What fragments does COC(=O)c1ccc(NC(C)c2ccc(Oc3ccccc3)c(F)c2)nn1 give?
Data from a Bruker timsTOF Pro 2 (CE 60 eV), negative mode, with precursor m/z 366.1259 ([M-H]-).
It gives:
peak_list = {
    92.0139: 4.3,
    92.0174: 2.0,
    93.0345: 30.0,
    116.0149: 2.2,
    117.0335: 2.0,
    136.0206: 100.0,
    162.0356: 47.7,
    163.0304: 3.2,
    167.0496: 4.4,
    186.0384: 3.1,
    214.0421: 14.3,
    274.0653: 34.9
}
CCS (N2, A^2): 196.7
